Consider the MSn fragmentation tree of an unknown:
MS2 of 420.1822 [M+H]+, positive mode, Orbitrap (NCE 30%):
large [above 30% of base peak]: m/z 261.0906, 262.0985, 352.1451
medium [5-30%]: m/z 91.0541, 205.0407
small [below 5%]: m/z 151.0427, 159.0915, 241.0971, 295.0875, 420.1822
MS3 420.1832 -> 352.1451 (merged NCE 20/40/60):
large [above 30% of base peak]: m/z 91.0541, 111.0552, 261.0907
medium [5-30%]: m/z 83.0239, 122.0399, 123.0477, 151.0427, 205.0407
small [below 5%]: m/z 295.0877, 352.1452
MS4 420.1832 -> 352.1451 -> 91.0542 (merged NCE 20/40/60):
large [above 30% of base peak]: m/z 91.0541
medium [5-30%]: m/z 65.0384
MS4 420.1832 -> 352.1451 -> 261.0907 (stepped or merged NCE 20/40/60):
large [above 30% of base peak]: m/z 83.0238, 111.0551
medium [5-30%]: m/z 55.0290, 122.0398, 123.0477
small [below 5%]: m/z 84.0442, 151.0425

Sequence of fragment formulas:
C23H23FN5O2+ -(C3H4N2)-> C20H19FN3O2+ -(C13H12FN3O2)-> C7H7+
{"formula": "C23H22FN5O2", "smiles": "C(CCn1ccnc1)NC(=O)c1nn(-c2ccc(F)cc2)cc1OCc1ccccc1"}
